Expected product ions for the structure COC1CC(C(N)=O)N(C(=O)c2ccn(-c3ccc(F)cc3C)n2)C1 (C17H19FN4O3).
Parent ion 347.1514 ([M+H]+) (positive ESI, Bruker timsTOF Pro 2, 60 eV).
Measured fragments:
ABUNDANT (over 30%): [148.056,160.044 [C9H5FN2+],203.062 [C11H8FN2O+]]
LESS ABUNDANT (5 to 30%): [135.048,146.041 [C9H5FN+],155.061 [C10H7N2+],174.058,175.067 [C10H8FN2+]]
